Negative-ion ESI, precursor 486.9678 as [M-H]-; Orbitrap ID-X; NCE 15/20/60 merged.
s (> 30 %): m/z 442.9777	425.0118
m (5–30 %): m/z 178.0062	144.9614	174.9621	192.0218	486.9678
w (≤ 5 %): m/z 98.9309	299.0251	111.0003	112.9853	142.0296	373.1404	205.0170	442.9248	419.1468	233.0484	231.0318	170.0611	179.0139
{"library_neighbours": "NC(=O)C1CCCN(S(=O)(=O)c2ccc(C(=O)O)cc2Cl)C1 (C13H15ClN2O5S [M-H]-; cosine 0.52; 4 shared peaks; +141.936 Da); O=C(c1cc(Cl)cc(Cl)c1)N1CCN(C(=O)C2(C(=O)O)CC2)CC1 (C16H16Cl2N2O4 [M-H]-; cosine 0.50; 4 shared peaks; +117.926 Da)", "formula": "C19H15Cl3N2O5S", "fragments": "442.9777 C18H14Cl3N2O3S-; 178.0062 C9H5ClNO-; 144.9614 C6H3Cl2-", "rdbe": "12", "smiles": "S(=O)(=O)(c1c(Cl)cccc1Cl)N1CCN(c2ccc3oc(C(=O)O)cc3c2Cl)CC1", "name": "Vonafexor"}
